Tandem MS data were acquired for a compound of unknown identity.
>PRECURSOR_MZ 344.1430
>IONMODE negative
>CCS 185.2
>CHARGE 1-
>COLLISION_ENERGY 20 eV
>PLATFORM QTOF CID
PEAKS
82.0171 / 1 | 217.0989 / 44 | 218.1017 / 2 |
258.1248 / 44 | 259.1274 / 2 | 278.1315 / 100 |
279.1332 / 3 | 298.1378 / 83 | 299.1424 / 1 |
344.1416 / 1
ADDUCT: [M+HCOO]-
NEUTRAL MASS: 299.1445
PRECURSOR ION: C15H20F2N3O4-
FRAGMENTS: 298.1378 C14H18F2N3O2-; 278.1315 C14H17FN3O2-; 258.1248 C14H16N3O2-
NEUTRAL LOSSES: CH2O2 (formic acid from the adduct) to 298.1378
FORMULA: C14H19F2N3O2
RDBE: 6
GROUPS: urea; pyridine
SMILES: O=C(NCc1ccnc(OC2CCCC2)c1)NCC(F)F
